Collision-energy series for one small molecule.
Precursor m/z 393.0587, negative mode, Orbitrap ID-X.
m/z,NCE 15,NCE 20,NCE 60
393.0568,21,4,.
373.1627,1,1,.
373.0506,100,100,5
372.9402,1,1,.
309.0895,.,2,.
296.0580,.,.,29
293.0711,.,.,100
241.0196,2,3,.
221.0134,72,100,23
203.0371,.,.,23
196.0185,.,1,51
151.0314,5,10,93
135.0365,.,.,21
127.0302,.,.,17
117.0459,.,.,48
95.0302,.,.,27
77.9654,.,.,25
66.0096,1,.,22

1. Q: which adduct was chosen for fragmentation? [M-H]-
2. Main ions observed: 293.0711 C15H8FN5O-; 221.0134 C8H5N4O2S-; 95.0302 C6H4F-; 77.9654 NO2S-; 66.0096 C2N3-
3. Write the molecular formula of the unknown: C15H12F2N6O3S
4. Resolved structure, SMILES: Nc1nc(Nc2ccc(S(N)(=O)=O)cc2)nn1C(=O)c1c(F)cccc1F
